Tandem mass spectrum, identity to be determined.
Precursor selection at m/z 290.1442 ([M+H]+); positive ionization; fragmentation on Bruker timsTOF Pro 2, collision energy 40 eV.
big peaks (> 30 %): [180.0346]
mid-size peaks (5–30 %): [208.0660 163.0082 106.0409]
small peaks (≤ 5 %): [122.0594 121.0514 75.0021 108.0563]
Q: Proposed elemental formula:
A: C14H19N5S
Q: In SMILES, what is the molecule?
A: CCn1c(SC2CCC(C)C2)nnc1-c1cnccn1
